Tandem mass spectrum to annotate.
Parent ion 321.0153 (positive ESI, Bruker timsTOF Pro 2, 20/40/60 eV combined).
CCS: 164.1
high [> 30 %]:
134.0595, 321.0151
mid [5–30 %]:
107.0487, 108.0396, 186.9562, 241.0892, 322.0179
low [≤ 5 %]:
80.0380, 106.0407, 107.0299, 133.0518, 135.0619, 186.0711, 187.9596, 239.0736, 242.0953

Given [M+H]+, one obtains M = 321.0153 - 1.0073 = 320.0080 Da.
Allowing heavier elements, C13H10BrFN4 fits at +2.3 ppm (RDBE 10).
Explained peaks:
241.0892 C13H10FN4+, loss of hydrogen bromide (BrH)
186.9562 C7H5BrF+, loss of C6H6N4
134.0595 C6H6N4+, loss of C7H5BrF
107.0299 C7H4F+, loss of C6H7BrN4
Our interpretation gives N-[(2-bromo-3-fluorophenyl)methyl]-1H-pyrazolo[3,4-b]pyridin-5-amine (C13H10BrFN4): Fc1cccc(CNc2cnc3[nH]ncc3c2)c1Br
Isomers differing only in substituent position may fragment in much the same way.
